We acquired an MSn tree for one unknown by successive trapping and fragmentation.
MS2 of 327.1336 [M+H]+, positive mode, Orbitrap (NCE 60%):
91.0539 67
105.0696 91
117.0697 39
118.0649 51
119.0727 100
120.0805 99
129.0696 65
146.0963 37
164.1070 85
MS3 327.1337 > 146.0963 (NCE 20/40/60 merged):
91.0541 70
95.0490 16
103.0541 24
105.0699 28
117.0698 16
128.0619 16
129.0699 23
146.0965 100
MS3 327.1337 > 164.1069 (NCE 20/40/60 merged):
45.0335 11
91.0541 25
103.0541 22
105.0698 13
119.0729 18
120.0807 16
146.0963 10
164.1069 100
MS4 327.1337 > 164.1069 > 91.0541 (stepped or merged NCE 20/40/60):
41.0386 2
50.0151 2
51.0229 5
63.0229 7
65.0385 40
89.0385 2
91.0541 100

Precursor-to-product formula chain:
C18H19N2O4+ -(C8H7NO4)-> C10H12N+
C18H19N2O4+ -(C8H5NO3)-> C10H14NO+ -(C3H7NO)-> C7H7+
{"formula": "C18H18N2O4", "smiles": "O=C(Nc1ccc2c(c1)OCO2)N1CCOC(c2ccccc2)C1"}
